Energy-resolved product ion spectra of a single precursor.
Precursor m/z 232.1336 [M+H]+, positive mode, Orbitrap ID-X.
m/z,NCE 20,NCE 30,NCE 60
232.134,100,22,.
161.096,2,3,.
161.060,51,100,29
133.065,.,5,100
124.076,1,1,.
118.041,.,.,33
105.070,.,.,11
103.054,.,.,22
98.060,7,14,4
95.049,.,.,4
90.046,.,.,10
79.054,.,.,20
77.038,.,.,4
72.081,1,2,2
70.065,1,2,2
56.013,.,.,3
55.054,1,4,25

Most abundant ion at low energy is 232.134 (C14H18NO2+); at high energy it is 133.065 (C9H9O+).
1. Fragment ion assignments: 161.060 C10H9O2+, 133.065 C9H9O+, 118.041 C8H6O+, 105.070 C8H9+, 103.054 C8H7+, 98.060 C5H8NO+, 79.054 C6H7+, 55.054 C4H7+
2. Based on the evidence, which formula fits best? C14H17NO2
3. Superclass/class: Cinnamic acids and derivatives
4. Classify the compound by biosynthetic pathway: Alkaloids > Lysine alkaloids
5. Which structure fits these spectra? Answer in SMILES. c1cc(OC)ccc1C=CC(=O)N1CCCC1
6. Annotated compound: Piperlotine A
7. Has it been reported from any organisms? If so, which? Piper sarmentosum, Piper lolot
